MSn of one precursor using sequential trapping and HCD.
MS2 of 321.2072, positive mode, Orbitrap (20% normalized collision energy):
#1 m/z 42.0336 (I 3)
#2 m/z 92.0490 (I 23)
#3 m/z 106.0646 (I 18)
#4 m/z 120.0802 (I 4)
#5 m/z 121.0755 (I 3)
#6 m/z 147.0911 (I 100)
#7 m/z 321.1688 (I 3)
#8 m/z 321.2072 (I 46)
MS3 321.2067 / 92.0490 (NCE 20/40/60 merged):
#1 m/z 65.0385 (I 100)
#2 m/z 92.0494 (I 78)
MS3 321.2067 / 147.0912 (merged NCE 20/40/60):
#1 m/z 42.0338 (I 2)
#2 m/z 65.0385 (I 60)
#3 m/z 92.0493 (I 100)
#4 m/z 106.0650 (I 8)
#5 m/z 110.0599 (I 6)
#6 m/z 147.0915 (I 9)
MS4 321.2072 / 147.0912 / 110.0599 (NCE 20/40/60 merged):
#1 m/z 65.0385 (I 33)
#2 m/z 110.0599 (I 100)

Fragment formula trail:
C20H25N4+, minus C14H19N3 gives C6H6N+
C20H25N4+, minus C11H14N2 gives C9H11N2+
Q: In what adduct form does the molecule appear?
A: [M+H]+
Q: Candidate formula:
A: C20H24N4
Q: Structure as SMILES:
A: CC(C)(C)c1nc2ccccc2n1C1CN(Cc2cccnc2)C1
